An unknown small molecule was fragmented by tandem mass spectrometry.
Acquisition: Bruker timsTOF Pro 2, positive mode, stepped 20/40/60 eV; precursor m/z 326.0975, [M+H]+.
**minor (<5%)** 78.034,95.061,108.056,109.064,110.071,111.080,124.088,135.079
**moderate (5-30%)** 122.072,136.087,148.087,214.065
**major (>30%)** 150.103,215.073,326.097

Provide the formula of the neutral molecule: C14H16FN3O3S
Top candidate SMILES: O=S1(=O)CCc2nnc(C(C)Oc3ccc(F)cc3)n2CC1
